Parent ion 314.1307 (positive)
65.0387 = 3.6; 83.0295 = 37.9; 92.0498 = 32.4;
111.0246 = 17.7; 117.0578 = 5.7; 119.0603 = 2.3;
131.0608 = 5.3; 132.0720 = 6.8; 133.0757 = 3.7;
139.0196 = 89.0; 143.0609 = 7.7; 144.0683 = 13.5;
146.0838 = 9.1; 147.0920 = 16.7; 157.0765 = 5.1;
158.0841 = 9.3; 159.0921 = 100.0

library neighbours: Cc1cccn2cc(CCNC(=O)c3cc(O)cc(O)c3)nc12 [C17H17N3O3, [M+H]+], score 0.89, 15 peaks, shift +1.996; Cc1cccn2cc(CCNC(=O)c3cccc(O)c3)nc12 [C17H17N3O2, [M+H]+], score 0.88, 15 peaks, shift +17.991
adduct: [M+H]+
neutral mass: 313.1227
formula: C17H16FN3O2
fragments: 159.0921 C10H11N2+, 139.0196 C7H4FO2+, 111.0246 C6H4FO+, 92.0498 C6H6N+, 83.0295 C5H4F+
smiles: Cc1cccn2cc(CCNC(=O)c3ccc(O)cc3F)nc12
instrument: Bruker timsTOF Pro 2
collision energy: 60 eV
ccs: 171.9
